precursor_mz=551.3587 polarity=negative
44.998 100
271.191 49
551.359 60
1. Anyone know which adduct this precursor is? [M+HCOO]-
2. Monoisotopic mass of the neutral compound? 506.3607
3. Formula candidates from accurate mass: C30H50O6 (-0.5 ppm), C25H51ClN4O4 (+1.2 ppm), C26H46N6O4 (+4.8 ppm); 30 CHNOPSFCl formulas within 5 ppm
4. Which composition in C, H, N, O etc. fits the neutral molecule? C30H50O6
5. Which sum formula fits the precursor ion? C31H51O8-
6. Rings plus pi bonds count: 6
7. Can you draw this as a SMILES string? CC1CC(C(O)C(C)(C)O)OC2CC3(C)C4(C)CCC5C(C)(C)C(=O)CCC5(C)C4CCC3(O)C12O
8. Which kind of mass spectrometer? Orbitrap ID-X
9. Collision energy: stepped or merged NCE 20/30/60
